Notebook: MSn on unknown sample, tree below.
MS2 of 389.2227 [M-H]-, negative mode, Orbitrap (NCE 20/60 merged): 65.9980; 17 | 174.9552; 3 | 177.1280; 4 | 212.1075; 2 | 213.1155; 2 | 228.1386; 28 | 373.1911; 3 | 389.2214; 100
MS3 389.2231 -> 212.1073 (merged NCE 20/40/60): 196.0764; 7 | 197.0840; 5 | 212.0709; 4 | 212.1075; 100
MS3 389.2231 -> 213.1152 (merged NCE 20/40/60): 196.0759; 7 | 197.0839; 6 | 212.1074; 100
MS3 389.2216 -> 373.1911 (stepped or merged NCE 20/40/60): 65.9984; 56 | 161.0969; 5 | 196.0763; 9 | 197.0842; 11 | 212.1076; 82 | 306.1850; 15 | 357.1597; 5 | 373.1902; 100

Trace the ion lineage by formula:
C25H29N2O2- -(C11H15NO)-> C14H14NO-
C25H29N2O2- -(C11H14NO)-> C14H15NO-
C25H29N2O2- -(CH4)-> C24H25N2O2-
Formula	C25H30N2O2
Smiles	CC(C)c1cc(C=C(C#N)C(=O)NCCCc2ccccc2)cc(C(C)C)c1O
